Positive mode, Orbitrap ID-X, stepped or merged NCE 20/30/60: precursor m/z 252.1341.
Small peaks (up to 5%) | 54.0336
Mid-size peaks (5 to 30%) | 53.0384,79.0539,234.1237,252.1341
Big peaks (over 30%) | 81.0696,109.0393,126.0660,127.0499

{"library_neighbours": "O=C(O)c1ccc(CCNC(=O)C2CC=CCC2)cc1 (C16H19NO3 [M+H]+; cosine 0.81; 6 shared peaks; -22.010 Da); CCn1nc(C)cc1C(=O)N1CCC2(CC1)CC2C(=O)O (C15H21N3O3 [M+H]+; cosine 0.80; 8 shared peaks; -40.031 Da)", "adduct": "[M+H]+", "formula": "C12H17N3O3", "fragments": "126.0660 C5H8N3O+, 109.0393 C5H5N2O+, 81.0696 C6H9+", "smiles": "Cc1cc(C(=O)NC2CCC(C(=O)O)CC2)n[nH]1"}
